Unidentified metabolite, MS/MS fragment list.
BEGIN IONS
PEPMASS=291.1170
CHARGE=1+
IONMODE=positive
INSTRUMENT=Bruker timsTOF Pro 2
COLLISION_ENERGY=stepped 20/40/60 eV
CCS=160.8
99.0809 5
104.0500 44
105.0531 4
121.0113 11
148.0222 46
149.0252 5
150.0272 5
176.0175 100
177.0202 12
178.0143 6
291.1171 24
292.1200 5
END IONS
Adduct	[M+H]+
Formula	C15H18N2O2S
Smiles	CC(NC(=O)c1sccc1-n1cccc1)C1CCCO1
Name	N-[1-(oxolan-2-yl)ethyl]-3-(1H-pyrrol-1-yl)thiophene-2-carboxamide
